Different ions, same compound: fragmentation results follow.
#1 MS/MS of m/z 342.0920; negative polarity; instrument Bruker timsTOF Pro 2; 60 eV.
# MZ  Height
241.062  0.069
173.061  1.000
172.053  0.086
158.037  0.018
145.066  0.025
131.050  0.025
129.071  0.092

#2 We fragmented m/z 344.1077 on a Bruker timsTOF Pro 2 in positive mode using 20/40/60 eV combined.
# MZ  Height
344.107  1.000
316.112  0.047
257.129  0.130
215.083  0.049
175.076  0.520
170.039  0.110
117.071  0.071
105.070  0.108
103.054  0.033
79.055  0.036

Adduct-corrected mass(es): 343.0993 from 342.0920 as [M-H]-; 343.1004 from 344.1077 as [M+H]+.
Question: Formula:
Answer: C17H17N3O3S
Question: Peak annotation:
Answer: from the [M+H]+ precursor, 316.112 C16H18N3O2S+, 175.076 C11H11O2+, 170.039 C6H8N3OS+, 117.071 C9H9+
Question: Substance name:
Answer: 6,8-dimethyl-4-oxo-N-(5-propyl-1,3,4-thiadiazol-2-yl)-4H-chromene-2-carboxamide
Question: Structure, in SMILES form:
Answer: CCCc1nnc(NC(=O)c2cc(=O)c3cc(C)cc(C)c3o2)s1
